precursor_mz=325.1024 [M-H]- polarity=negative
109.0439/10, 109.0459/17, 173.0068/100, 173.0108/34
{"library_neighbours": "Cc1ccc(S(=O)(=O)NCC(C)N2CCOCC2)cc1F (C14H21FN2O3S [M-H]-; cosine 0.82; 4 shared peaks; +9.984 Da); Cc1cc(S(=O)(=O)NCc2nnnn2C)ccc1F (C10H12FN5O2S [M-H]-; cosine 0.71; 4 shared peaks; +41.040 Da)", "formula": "C15H19FN2O3S", "rdbe": "7", "groups": "amide, sulfonamide, benzene ring, pyrrolidine, aryl fluoride", "name": "N-cyclopropyl-1-(3-fluoro-5-methylbenzenesulfonyl)pyrrolidine-2-carboxamide", "smiles": "Cc1cc(F)cc(S(=O)(=O)N2CCCC2C(=O)NC2CC2)c1", "instrument": "Bruker timsTOF Pro 2", "collision_energy": "20 eV", "ccs": "168.9"}
